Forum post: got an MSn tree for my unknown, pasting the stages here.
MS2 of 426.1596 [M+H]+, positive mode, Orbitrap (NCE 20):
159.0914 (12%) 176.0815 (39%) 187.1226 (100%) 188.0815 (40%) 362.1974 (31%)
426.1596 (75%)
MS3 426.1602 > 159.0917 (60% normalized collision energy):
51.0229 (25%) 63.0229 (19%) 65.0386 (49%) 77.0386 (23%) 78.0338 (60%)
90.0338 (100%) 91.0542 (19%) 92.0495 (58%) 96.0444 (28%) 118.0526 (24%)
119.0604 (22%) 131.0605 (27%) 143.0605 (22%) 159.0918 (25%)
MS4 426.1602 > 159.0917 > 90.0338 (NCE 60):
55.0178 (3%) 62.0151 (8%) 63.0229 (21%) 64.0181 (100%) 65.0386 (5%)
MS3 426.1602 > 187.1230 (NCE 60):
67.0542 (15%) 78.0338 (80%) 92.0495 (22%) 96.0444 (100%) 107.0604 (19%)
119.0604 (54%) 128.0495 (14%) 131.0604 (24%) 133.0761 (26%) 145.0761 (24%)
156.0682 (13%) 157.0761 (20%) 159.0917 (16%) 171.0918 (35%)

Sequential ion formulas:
C21H24N5O3S+ -(C11H13N3O3S)-> C10H11N2+ -(C4H7N)-> C6H4N+
C21H24N5O3S+ -(C9H9N3O3S)-> C12H15N2+
- Best-fit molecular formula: C21H23N5O3S
- Structure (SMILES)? Cc1nc2ccccn2c1C(=O)N1CCC(N2c3ccccc3N(C)S2(=O)=O)CC1
